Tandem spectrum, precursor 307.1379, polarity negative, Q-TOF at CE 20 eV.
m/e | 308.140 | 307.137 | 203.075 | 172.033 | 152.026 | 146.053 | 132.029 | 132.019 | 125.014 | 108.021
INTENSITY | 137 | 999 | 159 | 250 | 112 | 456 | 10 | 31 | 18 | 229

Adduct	[M-H]-
Neutral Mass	308.1449
Precursor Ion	C15H17F2N4O-
Fragments	203.075 C7H9F2N4O-; 172.033 C6H4F2N3O-; 152.026 C6H3FN3O-; 146.053 C5H6F2N3-; 108.021 C4H2N3O-
Formula	C15H18F2N4O
Rdbe	8
Groups	urea; benzene ring; pyrazole
Smiles	CC(c1ccccc1)N(C)C(=O)Nc1cnn(CC(F)F)c1
